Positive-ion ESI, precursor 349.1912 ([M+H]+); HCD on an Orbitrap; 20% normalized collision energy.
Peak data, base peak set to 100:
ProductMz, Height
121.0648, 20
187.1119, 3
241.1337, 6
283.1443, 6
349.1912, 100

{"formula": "C22H24N2O2", "groups": "lactam, methoxy, benzene ring", "smiles": "COc1cccc(CN2C(=O)C3CCCC3=Nc3cc(C)c(C)cc32)c1"}
